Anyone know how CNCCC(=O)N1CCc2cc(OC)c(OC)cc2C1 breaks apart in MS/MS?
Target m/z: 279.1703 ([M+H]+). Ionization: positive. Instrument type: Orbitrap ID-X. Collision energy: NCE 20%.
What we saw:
44.0495 4
165.0913 2
194.1178 38
236.1285 100
248.1285 15
279.1710 44
